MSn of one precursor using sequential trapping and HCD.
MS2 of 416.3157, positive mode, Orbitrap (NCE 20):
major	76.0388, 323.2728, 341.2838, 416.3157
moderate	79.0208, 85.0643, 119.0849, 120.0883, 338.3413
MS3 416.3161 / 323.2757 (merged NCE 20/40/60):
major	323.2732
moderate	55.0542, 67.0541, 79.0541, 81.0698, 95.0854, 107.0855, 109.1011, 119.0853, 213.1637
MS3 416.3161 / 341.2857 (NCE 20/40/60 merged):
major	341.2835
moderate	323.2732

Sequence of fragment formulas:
C26H42NO3+, minus C2H7NO3 gives C24H35+
C26H42NO3+, minus C2H5NO2 gives C24H37O+
- Name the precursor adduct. [M+H-H2O]+
- Molecular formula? C26H43NO4
- What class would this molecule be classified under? Lipids and lipid-like molecules / Steroids and steroid derivatives
- Compound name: Glycolithocholic acid
- In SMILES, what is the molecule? CC(CCC(=O)NCC(=O)O)C1CCC2C3CCC4CC(O)CCC4(C)C3CCC12C
- Typical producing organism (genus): Homo
